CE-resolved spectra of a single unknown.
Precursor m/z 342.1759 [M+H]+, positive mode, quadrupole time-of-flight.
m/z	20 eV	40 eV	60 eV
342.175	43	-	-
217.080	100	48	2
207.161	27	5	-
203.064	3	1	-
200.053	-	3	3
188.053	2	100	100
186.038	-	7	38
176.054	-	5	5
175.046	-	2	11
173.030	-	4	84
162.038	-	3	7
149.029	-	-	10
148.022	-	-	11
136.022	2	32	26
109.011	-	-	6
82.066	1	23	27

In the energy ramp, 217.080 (C12H13N2S+) starts as the base peak and 188.053 (C11H10NS+) ends as it.
FRAGMENTS	217.080 C12H13N2S+, 207.161 C11H19N4+, 188.053 C11H10NS+, 186.038 C11H8NS+, 175.046 C10H9NS+, 173.030 C10H7NS+, 149.029 C8H7NS+, 148.022 C8H6NS+
FORMULA	C18H23N5S
SMILES	CC(C)Cn1ncnc1CN1CCCC1c1nc2ccccc2s1
NAME	2-(1-{[1-(2-methylpropyl)-1H-1,2,4-triazol-5-yl]methyl}pyrrolidin-2-yl)-1,3-benzothiazole
